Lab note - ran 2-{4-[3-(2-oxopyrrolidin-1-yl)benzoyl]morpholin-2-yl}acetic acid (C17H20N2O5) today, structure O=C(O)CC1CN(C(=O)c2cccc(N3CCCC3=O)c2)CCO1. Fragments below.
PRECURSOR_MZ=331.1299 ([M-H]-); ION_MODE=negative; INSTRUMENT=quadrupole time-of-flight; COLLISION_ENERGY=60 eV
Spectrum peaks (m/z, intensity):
strong [30-100%]: 84.0447 [C4H6NO-]; 160.0758 [C10H10NO-]
medium [5-30%]: 132.0809 [C9H10N-]
CCS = 187.0
